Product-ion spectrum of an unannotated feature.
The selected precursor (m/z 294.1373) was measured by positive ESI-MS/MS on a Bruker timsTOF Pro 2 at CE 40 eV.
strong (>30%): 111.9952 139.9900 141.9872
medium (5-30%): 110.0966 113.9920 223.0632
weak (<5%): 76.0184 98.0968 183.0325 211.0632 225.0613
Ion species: [M+H]+
Composition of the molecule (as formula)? C15H20ClN3O
Translate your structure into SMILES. O=C(c1cncc(Cl)c1)N1CCN(C2CC2)CC(C)C1
Best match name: 1-(5-chloropyridine-3-carbonyl)-4-cyclopropyl-6-methyl-1,4-diazepane
